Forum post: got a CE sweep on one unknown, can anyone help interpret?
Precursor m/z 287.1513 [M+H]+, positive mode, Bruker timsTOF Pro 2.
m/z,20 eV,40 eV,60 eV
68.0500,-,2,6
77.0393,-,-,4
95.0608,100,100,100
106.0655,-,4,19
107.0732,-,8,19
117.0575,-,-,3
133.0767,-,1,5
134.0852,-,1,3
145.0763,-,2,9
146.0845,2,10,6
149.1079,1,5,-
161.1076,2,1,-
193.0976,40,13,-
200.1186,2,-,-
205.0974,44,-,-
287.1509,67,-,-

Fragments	205.0974 C11H13N2O2+; 193.0976 C10H13N2O2+; 107.0732 C7H9N+; 106.0655 C7H8N+; 95.0608 C5H7N2+
Formula	C15H18N4O2
Smiles	Cc1c[nH]nc1CNc1cccc(N2CCOC2=O)c1C
